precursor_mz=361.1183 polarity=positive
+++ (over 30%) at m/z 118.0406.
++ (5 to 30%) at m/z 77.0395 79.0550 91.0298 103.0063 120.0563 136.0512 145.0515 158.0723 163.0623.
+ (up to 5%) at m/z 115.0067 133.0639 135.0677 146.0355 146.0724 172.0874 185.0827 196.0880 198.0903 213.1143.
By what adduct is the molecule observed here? [M+H]+. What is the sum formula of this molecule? C16H17ClN6O2. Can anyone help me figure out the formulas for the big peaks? 163.0623 C7H7N4O+, 145.0515 C7H5N4+, 120.0563 C6H6N3+, 118.0406 C6H4N3+, 103.0063 C3H4ClN2+, 91.0298 C5H3N2+, 79.0550 C6H7+, 77.0395 C6H5+. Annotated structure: O=C(NC1CC(Cn2cc(Cl)cn2)CC1O)c1ccn2ccnc2n1. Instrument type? Bruker timsTOF Pro 2. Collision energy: 60 eV. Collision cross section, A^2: 180.6.
